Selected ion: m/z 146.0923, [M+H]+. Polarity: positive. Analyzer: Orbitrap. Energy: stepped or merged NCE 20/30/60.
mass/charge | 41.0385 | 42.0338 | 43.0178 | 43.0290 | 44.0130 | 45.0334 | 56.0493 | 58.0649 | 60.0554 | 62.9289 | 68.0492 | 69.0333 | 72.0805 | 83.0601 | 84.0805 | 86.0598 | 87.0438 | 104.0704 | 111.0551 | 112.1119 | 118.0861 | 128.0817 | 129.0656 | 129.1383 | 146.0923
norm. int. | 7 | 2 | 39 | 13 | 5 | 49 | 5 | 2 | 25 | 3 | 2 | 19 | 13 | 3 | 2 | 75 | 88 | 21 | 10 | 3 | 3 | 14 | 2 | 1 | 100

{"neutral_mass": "145.0851", "candidate_formulas": "C5H11N3O2 (-0.7 ppm)", "formula": "C5H11N3O2", "precursor_ion": "C5H12N3O2+", "fragments": "87.0438 C4H7O2+; 86.0598 C4H8NO+; 45.0334 C2H5O+", "rdbe": "2", "class": "Organic acids and derivatives > Carboxylic acids and derivatives > Amino acids, peptides, and analogues", "np_class": "Amino acids and Peptides > Small peptides", "smiles": "NC(N)=NCCCC(=O)O", "name": "4-Guanidinobutyric acid"}
